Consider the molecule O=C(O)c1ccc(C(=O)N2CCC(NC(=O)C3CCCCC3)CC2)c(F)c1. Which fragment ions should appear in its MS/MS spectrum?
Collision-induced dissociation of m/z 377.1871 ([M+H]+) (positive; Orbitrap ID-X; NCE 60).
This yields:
{"peaks": [[55.0540, 55, "C4H7+"], [83.0289, 4], [83.0852, 58, "C6H11+"], [123.9945, 3], [139.0186, 2, "C7H4FO2+"], [167.0139, 100, "C8H4FO3+"], [179.0010, 2, "C8H2FNO3+"], [196.0403, 3, "C9H7FNO3+"], [250.0877, 4, "C13H13FNO3+"]]}
